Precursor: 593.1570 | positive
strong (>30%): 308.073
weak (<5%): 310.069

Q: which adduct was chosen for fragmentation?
[2M+Na]+
What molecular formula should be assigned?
C13H16FNO3S
Proposed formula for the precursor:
C26H32F2N2NaO6S2+
DBE:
6
Instrument:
Bruker timsTOF Pro 2
Which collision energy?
20 eV
Collision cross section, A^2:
226.8
